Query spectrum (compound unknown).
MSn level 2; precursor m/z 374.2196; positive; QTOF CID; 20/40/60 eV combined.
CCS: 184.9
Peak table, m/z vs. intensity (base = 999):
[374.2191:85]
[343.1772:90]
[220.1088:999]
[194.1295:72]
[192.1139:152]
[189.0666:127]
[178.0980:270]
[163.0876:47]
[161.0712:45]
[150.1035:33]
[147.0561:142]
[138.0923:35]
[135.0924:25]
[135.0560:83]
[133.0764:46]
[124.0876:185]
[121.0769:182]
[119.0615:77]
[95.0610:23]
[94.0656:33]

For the [M+H]+ case the neutral comes to 374.2196 - 1.0073 = 373.2123 Da.
Even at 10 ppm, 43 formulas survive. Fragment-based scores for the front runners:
C19H27N5O3 +2.5 ppm, 100%
C17H24FN9 -4.1 ppm, 95%
C14H25F2N9O -7.2 ppm, 97%
C17H26F3N5O +9.1 ppm, 100%
Candidate C19H27N5O3 preferred (+2.5 ppm, RDBE 9); candidates such as C17H26F3N5O achieve the same coverage only with more heteroatom kinds.
Explained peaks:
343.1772 C18H23N4O3+, loss of methylamine (CH5N)
220.1088 C11H14N3O2+, loss of C8H14N2O
192.1139 C10H14N3O+, loss of C9H14N2O2
189.0666 C10H9N2O2+, loss of C9H19N3O
178.0980 C9H12N3O+, loss of C10H16N2O2
147.0561 C8H7N2O+, loss of C11H21N3O2
135.0560 C7H7N2O+, loss of C12H21N3O2
124.0876 C6H10N3+, loss of C13H18N2O3
121.0769 C7H9N2+, loss of C12H19N3O3
Assign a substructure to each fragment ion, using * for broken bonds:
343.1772 *C(=O)CCC(C(=O)NC(C)Cc1c(C)noc1C)C(*)c1cnn(C)c1
220.1088 *C(=O)C1CCC(=O)N(C)C1c1cnn(C)c1
192.1139 *C1CCC(=O)N(C)C1c1cnn(C)c1
124.0876 *C(c1cnn(C)c1)N(*)C
These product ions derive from C1CC(C(=O)NC(C)Cc2c(C)noc2C)C(c2cnn(C)c2)N(C)C1=O, molecular formula C19H27N5O3.
